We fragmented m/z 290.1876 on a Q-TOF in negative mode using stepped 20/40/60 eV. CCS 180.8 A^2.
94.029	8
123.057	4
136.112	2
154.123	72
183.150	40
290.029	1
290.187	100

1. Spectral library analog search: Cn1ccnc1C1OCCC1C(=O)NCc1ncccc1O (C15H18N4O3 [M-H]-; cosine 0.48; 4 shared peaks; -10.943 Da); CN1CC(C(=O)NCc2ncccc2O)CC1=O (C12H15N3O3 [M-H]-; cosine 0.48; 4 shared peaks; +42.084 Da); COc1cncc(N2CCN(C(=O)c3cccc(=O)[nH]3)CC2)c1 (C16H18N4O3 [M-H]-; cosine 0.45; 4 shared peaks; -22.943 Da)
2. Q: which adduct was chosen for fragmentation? [M-H]-
3. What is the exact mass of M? 291.1947
4. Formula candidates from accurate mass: C16H25N3O2 (+0.7 ppm), C13H26FN3O3 (-3.2 ppm), C11H26ClN7 (+3.6 ppm), C14H30NO3P (-5.0 ppm), C9H22FN9O (+6.0 ppm); 9 CHNOPSFCl formulas within 10 ppm
5. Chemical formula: C16H25N3O2
6. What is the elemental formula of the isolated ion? C16H24N3O2-
7. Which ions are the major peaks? 183.150 C10H19N2O-; 154.123 C9H16NO-; 94.029 C5H4NO-
8. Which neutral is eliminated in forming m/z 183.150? C6H5NO
9. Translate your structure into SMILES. NCC(C(=O)NCc1ccc[nH]c1=O)C1CCCCCC1
